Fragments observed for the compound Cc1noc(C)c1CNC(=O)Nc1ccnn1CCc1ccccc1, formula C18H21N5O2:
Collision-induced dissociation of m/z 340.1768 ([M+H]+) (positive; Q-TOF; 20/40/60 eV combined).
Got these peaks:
# mz	Height %	Annotation
77.039	12	C6H5+
79.055	13	C6H7+
103.055	11	C8H7+
105.070	100	C8H9+
110.061	3	C6H8NO+
188.119	9	C11H14N3+
214.098	26	C12H12N3O+
243.125	2	C13H15N4O+
340.178	37	C18H22N5O2+
CCS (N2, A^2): 180.4
